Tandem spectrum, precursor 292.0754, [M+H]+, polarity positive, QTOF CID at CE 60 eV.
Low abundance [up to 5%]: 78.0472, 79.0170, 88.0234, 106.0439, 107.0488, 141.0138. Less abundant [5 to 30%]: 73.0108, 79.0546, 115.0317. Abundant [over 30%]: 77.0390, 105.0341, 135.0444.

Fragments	135.0444 C8H7O2+; 105.0341 C7H5O+; 77.0390 C6H5+
Formula	C13H13N3O3S
Rdbe	9
Groups	urea; benzene ring; thiazole
Smiles	Cc1cnc(NC(=O)NCc2ccc3c(c2)OCO3)s1
